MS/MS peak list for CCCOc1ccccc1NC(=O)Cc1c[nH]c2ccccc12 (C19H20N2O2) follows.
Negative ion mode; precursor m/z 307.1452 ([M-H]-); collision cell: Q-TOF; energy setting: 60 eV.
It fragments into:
107.0378 100
108.0455 75
116.0502 2
128.0509 14
129.0600 4
130.0656 6
134.0250 25
Collision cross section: 171.0
